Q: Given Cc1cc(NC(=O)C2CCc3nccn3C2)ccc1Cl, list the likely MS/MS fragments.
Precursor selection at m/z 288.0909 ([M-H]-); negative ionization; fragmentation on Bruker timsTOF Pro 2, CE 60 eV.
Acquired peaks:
107.0600   100% C6H7N2- | 93.0446   35% C5H5N2- | 80.0369   26% C4H4N2- | 81.0443   13% C4H5N2- | 121.0781   7% | 94.0275   7% | 140.0234   6% | 106.0529   5% C6H6N2- | 135.0567   5% | 140.0271   4% C7H7ClN- | 119.0594   3% C7H7N2-
